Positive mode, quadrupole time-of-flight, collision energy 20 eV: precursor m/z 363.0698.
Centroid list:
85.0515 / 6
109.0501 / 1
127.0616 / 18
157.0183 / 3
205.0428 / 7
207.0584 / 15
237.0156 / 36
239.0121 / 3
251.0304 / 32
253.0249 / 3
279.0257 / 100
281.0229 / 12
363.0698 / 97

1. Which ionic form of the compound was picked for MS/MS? [M+H]+
2. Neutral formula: C14H14N6O2S2
3. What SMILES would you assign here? n1c[nH]c(NC(=O)CSCc2nc3sc4c(c3c(=O)[nH]2)CCC4)n1
